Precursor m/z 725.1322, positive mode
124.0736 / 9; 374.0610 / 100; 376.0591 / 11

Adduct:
[2M+Na]+
Formula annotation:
C15H17N3O3S2
What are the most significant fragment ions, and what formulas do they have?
124.0736 C5H11NNaO+
Unsaturation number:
9
Which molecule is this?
N-[4-(5-methylthiophen-2-yl)-1,3-thiazol-2-yl]-N'-[(oxolan-2-yl)methyl]ethanediamide
SMILES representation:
Cc1ccc(-c2csc(NC(=O)C(=O)NCC3CCCO3)n2)s1
MS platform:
Bruker timsTOF Pro 2
CE:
60 eV
CCS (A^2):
255.3
